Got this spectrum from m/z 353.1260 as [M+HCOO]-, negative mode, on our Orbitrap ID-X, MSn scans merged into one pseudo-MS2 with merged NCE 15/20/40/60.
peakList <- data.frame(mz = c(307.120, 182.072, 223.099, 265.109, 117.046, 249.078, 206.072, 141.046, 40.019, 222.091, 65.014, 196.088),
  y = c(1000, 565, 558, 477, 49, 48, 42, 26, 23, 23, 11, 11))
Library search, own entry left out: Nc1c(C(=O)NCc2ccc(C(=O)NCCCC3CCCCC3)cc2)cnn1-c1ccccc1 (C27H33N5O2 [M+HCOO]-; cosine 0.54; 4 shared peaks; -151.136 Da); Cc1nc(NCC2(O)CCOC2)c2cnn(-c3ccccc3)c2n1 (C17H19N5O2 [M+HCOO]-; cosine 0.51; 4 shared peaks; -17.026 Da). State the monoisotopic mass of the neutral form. 308.1273. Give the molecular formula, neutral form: C17H16N4O2. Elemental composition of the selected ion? C18H17N4O4-. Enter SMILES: CC(=O)Nc1cc(NC(C)=O)cc(-c2nc3ccccc3[nH]2)c1.
